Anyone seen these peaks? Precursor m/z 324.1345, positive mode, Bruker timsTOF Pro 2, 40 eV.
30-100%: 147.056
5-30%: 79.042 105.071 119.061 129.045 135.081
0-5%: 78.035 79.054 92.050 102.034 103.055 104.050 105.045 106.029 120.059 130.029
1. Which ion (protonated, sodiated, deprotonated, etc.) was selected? [M+H]+
2. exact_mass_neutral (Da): 323.1270
3. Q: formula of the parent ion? C18H18N3O3+
4. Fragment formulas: 147.056 C8H7N2O+, 135.081 C9H11O+, 79.042 C5H5N+
5. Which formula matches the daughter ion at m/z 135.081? C9H11O+
6. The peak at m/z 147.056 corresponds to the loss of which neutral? C10H11NO2
7. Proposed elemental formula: C18H17N3O3
8. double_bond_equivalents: 12
9. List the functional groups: amide; methoxy; benzene ring; pyridine
10. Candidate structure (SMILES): c1cccc(C(C)NC(=O)c2cc(-c3cccnc3)on2)c1OC
